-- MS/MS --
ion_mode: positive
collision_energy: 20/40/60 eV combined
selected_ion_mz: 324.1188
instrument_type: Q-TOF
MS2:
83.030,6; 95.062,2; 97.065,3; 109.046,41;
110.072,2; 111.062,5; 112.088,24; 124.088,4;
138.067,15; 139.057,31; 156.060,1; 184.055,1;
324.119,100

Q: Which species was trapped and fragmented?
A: [M+H]+
Q: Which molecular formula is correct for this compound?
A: C15H18FN3O2S
Q: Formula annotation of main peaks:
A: 139.057 C8H11S+; 112.088 C5H10N3+; 111.062 C7H8F+; 109.046 C7H6F+; 83.030 C5H4F+
Q: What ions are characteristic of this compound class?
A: 109.046 = fluorobenzyl
Q: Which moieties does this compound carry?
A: amide, methoxy, thioether, benzene ring, pyrazole, aryl fluoride
Q: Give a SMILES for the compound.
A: COc1ccc(F)cc1CSCC(=O)Nc1cc(C)nn1C
